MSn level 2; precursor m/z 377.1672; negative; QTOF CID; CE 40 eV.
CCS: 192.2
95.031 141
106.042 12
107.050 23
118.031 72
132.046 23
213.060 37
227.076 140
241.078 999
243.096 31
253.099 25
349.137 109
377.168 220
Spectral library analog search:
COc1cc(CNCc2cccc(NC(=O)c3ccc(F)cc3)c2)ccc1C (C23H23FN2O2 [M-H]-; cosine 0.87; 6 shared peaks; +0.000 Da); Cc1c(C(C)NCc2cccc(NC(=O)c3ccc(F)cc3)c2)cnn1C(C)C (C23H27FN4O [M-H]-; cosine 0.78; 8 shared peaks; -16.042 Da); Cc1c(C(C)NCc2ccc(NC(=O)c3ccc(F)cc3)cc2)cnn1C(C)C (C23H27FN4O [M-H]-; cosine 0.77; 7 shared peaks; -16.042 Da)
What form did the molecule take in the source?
[M-H]-
Formula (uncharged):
C23H23FN2O2
Annotated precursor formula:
C23H22FN2O2-
Annotate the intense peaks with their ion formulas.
241.078 C14H10FN2O-, 227.076 C14H10FNO-, 95.031 C6H4F-
SMILES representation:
CCOc1cccc(CNCc2cccc(NC(=O)c3ccc(F)cc3)c2)c1
